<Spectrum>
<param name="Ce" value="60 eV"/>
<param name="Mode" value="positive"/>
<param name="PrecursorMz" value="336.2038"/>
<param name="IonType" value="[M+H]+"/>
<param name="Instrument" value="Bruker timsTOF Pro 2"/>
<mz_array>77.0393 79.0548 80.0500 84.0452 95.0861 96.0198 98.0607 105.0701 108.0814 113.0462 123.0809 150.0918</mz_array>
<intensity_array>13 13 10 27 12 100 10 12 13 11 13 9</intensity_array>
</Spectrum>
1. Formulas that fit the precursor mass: C16H25N5O3 (+2.3 ppm), C14H30N3O4P (-2.6 ppm), C14H24F3N5O (+9.6 ppm); 18 CHNOPSFCl formulas within 10 ppm
2. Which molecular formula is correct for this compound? C16H25N5O3
3. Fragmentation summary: 123.0809 C8H11O+; 96.0198 C3H2N3O+; 84.0452 C4H6NO+
4. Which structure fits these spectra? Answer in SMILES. CC(C)(C)n1cnc(C(=O)NC2CCC(=O)NC2C2CCCO2)n1
